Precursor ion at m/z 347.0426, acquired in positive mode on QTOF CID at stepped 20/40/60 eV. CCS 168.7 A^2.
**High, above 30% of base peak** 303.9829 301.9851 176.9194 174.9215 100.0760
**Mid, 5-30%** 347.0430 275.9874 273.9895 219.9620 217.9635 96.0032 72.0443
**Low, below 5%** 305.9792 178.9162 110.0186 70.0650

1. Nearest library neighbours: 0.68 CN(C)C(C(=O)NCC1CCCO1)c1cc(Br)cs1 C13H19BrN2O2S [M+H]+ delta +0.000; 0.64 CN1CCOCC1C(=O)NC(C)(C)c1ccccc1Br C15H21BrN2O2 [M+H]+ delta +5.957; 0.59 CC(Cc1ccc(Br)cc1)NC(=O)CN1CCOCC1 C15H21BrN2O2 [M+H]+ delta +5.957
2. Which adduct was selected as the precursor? [M+H]+
3. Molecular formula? C13H19BrN2O2S
4. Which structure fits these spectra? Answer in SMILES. CN(C)C(C(=O)N1CCCOCC1)c1cc(Br)cs1
